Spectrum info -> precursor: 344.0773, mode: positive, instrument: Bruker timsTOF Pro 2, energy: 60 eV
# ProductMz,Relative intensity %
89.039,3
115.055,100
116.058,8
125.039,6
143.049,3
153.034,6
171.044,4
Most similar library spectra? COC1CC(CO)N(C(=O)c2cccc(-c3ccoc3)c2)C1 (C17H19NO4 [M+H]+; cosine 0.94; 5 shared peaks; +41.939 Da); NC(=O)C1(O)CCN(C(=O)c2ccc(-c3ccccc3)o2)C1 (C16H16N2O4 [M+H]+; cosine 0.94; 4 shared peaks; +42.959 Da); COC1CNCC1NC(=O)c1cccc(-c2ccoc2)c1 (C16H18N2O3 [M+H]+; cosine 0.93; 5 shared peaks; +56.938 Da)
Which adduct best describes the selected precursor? [M+H]+
Exact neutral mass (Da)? 343.0690
Candidate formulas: C15H15F2NO4S (+3.0 ppm), C14H18Cl2F3NO (-5.0 ppm), C9H16F2N5O3PS (+6.0 ppm), C17H14ClN3O3 (-6.8 ppm), C10H18NO10P (+9.3 ppm); 93 CHNOPSFCl formulas within 10 ppm
Elemental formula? C15H15F2NO4S
Determine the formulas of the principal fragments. 171.044 C11H7O2+; 125.039 C10H5+
Degree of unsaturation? 8
Groups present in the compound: carboxylic acid; sulfonamide; benzene ring
Suggested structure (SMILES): N(CC)(CC(F)F)S(=O)(=O)c1cccc2c(C(=O)O)cccc12
Structure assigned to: 5-[(2,2-difluoroethyl)(ethyl)sulfamoyl]naphthalene-1-carboxylic acid
